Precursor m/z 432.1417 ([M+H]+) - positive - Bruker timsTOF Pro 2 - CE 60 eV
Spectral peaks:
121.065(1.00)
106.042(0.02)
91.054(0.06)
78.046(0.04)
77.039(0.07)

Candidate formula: C21H25N3O3S2. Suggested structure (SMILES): COc1ccc(COCC(O)CSc2nc(N)c3c4c(sc3n2)CCCC4)cc1.
